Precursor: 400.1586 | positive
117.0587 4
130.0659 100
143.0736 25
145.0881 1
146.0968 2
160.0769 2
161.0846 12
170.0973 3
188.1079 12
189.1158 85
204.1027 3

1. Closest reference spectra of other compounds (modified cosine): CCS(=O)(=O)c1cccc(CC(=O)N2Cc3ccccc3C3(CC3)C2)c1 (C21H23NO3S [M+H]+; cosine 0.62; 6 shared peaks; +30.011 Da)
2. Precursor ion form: [M+H]+
3. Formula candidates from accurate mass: C14H27ClFN5O3S (+1.5 ppm), C22H25NO4S (+2.2 ppm), C17H23ClF5N3 (+3.1 ppm), C11H26Cl2F3N7O (-3.7 ppm); 115 CHNOPSFCl formulas within 10 ppm
4. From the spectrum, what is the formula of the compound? C22H25NO4S
5. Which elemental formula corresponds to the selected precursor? C22H26NO4S+
6. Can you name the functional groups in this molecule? aniline nitrogen, sulfonamide, benzene ring
7. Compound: 1-[(2,2-dimethyl-2,3-dihydro-1-benzofuran-7-yl)sulfonyl]-1,2-dihydrospiro[indole-3,4'-oxane]
8. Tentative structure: C1N(S(=O)(=O)c2cccc3c2OC(C)(C)C3)c2ccccc2C12CCOCC2
9. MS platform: Bruker timsTOF Pro 2
10. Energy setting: 40 eV
11. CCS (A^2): 188.7
